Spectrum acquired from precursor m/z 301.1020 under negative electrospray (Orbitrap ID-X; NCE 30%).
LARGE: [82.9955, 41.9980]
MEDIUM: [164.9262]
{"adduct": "[M-H]-", "neutral_mass": "302.1089", "candidate_formulas": "C24H14 (-0.9 ppm), C16H18N2O2S (+1.2 ppm), C13H22ClF3S (+3.3 ppm), C8H22N4O4S2 (+3.4 ppm); 24 CHNOPSFCl formulas within 5 ppm", "formula": "C16H18N2O2S", "diagnostic_ions": "41.9980 = cyanate", "groups": "amide, benzene ring, thiophene", "name": "N-(2-{[(4-ethylphenyl)carbonyl]amino}ethyl)thiophene-2-carboxamide", "smiles": "CCc1ccc(C(=O)NCCNC(=O)c2cccs2)cc1"}
